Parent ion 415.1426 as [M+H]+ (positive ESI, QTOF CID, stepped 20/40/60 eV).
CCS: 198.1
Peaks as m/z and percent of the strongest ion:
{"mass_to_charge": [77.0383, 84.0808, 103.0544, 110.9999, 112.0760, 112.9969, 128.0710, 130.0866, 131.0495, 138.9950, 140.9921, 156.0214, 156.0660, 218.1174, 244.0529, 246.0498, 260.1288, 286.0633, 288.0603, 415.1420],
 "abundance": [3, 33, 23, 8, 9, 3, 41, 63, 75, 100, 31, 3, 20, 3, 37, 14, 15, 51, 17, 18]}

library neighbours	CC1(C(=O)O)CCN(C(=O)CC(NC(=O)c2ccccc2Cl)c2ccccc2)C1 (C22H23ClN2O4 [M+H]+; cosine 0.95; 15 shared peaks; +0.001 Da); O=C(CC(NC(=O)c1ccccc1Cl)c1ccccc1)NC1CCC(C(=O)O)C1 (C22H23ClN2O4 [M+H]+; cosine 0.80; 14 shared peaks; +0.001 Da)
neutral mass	414.1346
formula	C22H23ClN2O4
precursor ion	C22H24ClN2O4+
fragments	286.0633 C16H13ClNO2+, 138.9950 C7H4ClO+, 131.0495 C9H7O+, 130.0866 C6H12NO2+, 128.0710 C6H10NO2+
diagnostic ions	84.0808 = tetrahydropyridinium (piperidine type)
groups	carboxylic acid; amide; benzene ring; piperidine; aryl chloride
smiles	O=C(NC(CC(=O)N1CCCC(C(=O)O)C1)c1ccccc1)c1ccccc1Cl
